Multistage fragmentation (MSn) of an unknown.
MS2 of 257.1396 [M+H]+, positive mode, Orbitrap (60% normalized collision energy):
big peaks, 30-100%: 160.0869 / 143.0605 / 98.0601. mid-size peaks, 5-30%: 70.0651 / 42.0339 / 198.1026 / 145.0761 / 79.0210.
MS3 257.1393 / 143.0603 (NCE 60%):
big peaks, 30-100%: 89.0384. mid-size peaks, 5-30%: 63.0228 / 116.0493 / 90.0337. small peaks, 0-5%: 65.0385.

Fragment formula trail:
C14H17N4O+, minus C5H10N2O gives C9H7N2+
{"formula": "C14H16N4O", "smiles": "Cc1ccc2ncnc(NC3CC(=O)N(C)C3)c2c1"}
